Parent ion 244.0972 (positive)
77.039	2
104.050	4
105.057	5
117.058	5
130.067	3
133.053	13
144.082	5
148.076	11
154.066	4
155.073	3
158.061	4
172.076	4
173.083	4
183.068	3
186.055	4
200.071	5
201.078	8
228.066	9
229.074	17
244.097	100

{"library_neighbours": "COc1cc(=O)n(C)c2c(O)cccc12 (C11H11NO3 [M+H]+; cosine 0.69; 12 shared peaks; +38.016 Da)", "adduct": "[M+H-H2O]+", "formula": "C14H15NO4", "fragments": "229.074 C13H11NO3+; 228.066 C13H10NO3+; 201.078 C12H11NO2+; 148.076 C9H10NO+; 133.053 C8H7NO+", "smiles": "COc1ccc2c(c1)CCN2C(=O)C1(C(=O)O)CC1", "name": "1-(5-methoxy-2,3-dihydro-1H-indole-1-carbonyl)cyclopropane-1-carboxylic acid", "instrument": "Bruker timsTOF Pro 2", "collision_energy": "stepped 20/40/60 eV", "ccs": "148.3"}
